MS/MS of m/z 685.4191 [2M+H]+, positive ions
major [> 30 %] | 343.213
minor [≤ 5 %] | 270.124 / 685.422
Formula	C19H26N4O2
Smiles	c1(NC(=O)c2c(C)nn(C)c2C)ccc(C)c(C(=O)N(C)C(C)C)c1
Instrument	Bruker timsTOF Pro 2
Collision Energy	20 eV
Ccs	253.2
